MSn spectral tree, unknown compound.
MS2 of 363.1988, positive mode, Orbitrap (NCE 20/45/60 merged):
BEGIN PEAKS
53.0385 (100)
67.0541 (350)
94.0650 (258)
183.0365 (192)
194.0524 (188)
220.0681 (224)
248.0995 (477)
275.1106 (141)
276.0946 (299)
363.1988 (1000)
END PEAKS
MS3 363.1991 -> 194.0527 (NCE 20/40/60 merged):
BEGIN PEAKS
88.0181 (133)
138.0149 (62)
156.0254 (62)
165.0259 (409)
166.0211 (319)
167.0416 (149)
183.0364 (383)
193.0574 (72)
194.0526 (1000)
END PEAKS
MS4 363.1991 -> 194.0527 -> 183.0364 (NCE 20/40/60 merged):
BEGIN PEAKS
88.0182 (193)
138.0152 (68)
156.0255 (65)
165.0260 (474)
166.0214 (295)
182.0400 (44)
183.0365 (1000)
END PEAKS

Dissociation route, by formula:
C19H25F2N4O+ -(C10H19NO)-> C9H6F2N3+
1. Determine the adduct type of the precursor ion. [M+H]+
2. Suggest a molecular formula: C19H24F2N4O
3. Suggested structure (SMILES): CCCC(C)NC(=O)C1CCCN(c2cnc3cc(F)c(F)cc3n2)C1
